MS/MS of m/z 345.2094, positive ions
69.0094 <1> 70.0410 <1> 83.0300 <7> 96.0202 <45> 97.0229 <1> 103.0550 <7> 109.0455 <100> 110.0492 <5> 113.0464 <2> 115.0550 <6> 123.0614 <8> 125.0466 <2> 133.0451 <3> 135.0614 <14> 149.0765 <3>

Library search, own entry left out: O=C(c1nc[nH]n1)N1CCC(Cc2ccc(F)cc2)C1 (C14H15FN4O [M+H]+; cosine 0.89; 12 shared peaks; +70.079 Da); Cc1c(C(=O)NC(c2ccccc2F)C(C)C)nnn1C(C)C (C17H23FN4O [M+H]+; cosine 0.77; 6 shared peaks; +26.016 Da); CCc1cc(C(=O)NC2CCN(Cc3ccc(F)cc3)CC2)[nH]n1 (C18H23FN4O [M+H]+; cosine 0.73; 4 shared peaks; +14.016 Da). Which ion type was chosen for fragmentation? [M+H]+. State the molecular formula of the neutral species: C19H25FN4O. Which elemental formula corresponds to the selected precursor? C19H26FN4O+. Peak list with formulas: 135.0614 C9H8F+, 109.0455 C7H6F+, 96.0202 C3H2N3O+. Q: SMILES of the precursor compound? CC1(Cc2ccc(F)cc2)CCCN1C(=O)c1ncn(C(C)(C)C)n1. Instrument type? Bruker timsTOF Pro 2. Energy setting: 60 eV. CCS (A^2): 182.0.
